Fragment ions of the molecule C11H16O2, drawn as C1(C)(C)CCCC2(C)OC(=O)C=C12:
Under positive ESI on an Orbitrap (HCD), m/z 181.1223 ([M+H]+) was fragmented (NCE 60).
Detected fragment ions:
strong (>30%): 55.054 [C4H7+] 67.054 [C5H7+] 79.054 [C6H7+] 81.069 [C6H9+] 91.054 [C7H7+] 93.070 [C7H9+] 95.049 [C6H7O+] 95.085 [C7H11+] 105.069 [C8H9+] 107.085 [C8H11+]
medium (5-30%): 41.038 [C3H5+] 43.018 [C2H3O+] 69.070 [C5H9+] 119.085 [C9H11+] 121.101 [C9H13+]
